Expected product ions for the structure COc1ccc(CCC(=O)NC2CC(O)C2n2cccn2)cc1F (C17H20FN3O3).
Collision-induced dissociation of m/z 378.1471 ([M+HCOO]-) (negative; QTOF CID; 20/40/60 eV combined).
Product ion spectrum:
strong (>30%): 135.057 137.041 196.078 314.132 332.142
medium (5-30%): 107.061 134.072 181.055 222.093
weak (<5%): 164.028 191.040 246.096
